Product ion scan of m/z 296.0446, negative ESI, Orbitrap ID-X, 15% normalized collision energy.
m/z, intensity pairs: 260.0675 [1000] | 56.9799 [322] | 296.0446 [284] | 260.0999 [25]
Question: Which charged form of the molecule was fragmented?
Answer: [M+Cl]-
Question: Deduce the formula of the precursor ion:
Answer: C10H13ClF2N3OS-
Question: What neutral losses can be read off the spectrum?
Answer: ClH (hydrogen chloride) to 260.0675
Question: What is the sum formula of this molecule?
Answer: C10H13F2N3OS
Question: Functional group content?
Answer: amide
Question: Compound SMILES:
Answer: O=C(NCC1CCCC(F)(F)C1)c1cnns1
